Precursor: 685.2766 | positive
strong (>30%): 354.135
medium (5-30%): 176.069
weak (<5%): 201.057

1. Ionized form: [2M+Na]+
2. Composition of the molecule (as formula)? C16H18FN5O2
3. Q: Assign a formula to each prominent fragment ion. 176.069 C8H11NNaO2+
4. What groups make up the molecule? amide, benzene ring, aryl fluoride
5. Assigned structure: O=C(CCCNC(=O)C1CC1)Nc1nc(-c2ccccc2F)n[nH]1
6. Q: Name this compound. 4-(cyclopropylformamido)-N-[3-(2-fluorophenyl)-1H-1,2,4-triazol-5-yl]butanamide
7. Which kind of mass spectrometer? Bruker timsTOF Pro 2
8. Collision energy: 60 eV
9. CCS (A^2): 253.6
